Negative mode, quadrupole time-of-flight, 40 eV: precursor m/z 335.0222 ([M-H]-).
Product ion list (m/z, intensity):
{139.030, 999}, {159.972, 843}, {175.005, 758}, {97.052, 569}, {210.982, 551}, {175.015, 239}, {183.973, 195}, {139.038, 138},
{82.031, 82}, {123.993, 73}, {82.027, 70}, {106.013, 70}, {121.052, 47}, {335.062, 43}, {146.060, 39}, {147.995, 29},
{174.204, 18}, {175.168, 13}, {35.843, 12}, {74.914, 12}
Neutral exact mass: 336.0293
Which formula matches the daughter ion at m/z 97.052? C3H5N4-
From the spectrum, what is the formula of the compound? C13H10Cl2N6O
Annotated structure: Cn1ncnc1NC(=O)c1cnn(-c2ccc(Cl)cc2Cl)c1
